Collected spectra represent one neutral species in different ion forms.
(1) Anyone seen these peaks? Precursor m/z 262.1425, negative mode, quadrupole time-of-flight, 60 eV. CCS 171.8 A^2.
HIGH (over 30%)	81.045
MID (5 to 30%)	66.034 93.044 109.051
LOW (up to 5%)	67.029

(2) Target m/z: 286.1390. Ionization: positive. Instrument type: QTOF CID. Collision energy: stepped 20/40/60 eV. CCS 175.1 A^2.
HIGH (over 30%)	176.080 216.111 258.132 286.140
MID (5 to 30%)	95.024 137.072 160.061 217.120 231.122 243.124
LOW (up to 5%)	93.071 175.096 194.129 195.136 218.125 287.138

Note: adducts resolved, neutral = 263.1498 from 262.1425 as [M-H]-; 263.1498 from 286.1390 as [M+Na]+.
- Suggest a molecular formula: C11H17N7O
- Peak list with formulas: from the [M-H]- precursor, 109.051 C4H5N4-; 93.044 C5H5N2-; 67.029 C3H3N2-; 66.034 C4H4N-
- Tentative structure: CC(C)n1ccc(C(=O)NC(C)(C)c2nnn[nH]2)n1
- Any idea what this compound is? 1-(propan-2-yl)-N-[2-(1H-1,2,3,4-tetrazol-5-yl)propan-2-yl]-1H-pyrazole-3-carboxamide
